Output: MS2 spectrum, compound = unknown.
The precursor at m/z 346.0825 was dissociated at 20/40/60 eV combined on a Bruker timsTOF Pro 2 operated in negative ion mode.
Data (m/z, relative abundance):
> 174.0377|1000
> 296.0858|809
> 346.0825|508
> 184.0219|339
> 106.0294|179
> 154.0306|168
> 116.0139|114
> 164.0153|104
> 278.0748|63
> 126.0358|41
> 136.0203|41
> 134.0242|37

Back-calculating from [M-H]-, 346.0825 + 1.0073 yields a neutral mass of 347.0898 Da.
Formula: C14H13F4N3O3, +1.4 ppm, RDBE 8 (one of 90 candidates at 10 ppm).
Diagnostic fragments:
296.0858 C13H12F2N3O3-, loss of CF2
278.0748 C13H10F2N3O2-, loss of CH2F2O
184.0219 C8H4F2NO2-, loss of C6H8F2N2O
174.0377 C7H6F2NO2-, loss of C7H6F2N2O
164.0153 C8H3FNO2-, loss of C6H9F3N2O
154.0306 C7H5FNO2-, loss of C7H7F3N2O
106.0294 C6H4NO-, loss of C8H8F4N2O2
Pretty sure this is CC(C(=O)Nc1ccc(OC(F)F)cc1OC(F)F)n1ccnc1 - formula checks out as C14H13F4N3O3.
